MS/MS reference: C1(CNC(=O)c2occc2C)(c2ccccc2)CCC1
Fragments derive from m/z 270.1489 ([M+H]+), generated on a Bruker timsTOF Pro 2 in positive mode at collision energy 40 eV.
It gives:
tall	91.0548 [C7H7+]	109.0290 [C6H5O2+]
medium	126.0556 [C6H8NO2+]
short	117.0699 [C9H9+]
